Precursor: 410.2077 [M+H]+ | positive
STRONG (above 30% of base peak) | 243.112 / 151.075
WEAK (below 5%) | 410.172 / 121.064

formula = C23H27N3O4
precursor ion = C23H28N3O4+
fragments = 243.112 C14H15N2O2+; 151.075 C9H11O2+
class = Amino acids, peptides, and analogues
smiles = COc1ccc(CNC(=O)c2ccc3c(c2)N(C)C(=O)C2CCCCN32)c(OC)c1
name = N-[(2,4-DIMETHOXYPHENYL)METHYL]-5-METHYL-6-OXO-5H,6H,6AH,7H,8H,9H,10H-PYRIDO[1,2-A]QUINOXALINE-3-CARBOXAMIDE
instrument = Orbitrap ID-X
collision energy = 30% (normalized)
